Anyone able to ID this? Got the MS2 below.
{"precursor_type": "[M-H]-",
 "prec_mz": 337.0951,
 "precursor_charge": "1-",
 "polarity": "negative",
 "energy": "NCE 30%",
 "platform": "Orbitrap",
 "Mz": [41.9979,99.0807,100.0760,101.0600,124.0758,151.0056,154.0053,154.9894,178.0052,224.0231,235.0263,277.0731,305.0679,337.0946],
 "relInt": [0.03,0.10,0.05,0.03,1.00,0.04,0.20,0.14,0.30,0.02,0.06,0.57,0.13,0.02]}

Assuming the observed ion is [M-H]-, M is 337.0951 + 1.0073 = 338.1024 Da.
Formula: C16H19ClN2O4, -2.8 ppm, RDBE 8 (one of 39 candidates at 5 ppm).
Working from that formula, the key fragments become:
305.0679 C15H14ClN2O3-, loss of methanol (CH4O)
277.0731 C14H14ClN2O2-, loss of C2H4O2
178.0052 C9H5ClNO-, loss of C7H13NO3
154.0053 C7H5ClNO-, loss of C9H13NO3
124.0758 C7H10NO-, loss of C9H8ClNO3
Bond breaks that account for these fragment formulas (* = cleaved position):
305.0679 *C(=O)C1=NN(C(=O)c2cccc(Cl)c2)C(O)(C(C)(C)C)C1
277.0731 *C1=NN(C(=O)c2cccc(Cl)c2)C(O)(C(C)(C)C)C1
154.0053 *N(*)C(=O)c1cccc(Cl)c1
Final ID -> COC(=O)C1=NN(C(=O)c2cccc(Cl)c2)C(O)(C(C)(C)C)C1 | C16H19ClN2O4
